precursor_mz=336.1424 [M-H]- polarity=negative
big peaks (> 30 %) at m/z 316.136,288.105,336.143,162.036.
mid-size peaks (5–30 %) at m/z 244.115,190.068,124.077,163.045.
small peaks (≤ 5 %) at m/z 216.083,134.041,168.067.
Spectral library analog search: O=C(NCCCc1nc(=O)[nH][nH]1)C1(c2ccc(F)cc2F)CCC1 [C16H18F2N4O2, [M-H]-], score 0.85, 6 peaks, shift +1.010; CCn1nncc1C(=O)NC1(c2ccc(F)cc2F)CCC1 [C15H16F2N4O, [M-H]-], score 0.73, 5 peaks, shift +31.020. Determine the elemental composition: C18H21F2NO3. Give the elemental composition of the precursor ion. C18H20F2NO3-. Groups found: carboxylic acid; amide; benzene ring; aryl fluoride. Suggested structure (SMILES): O=C(O)C1CCC(NC(=O)C2(c3c(F)cccc3F)CCC2)CC1. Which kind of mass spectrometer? Bruker timsTOF Pro 2. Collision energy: stepped 20/40/60 eV. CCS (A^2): 177.0.
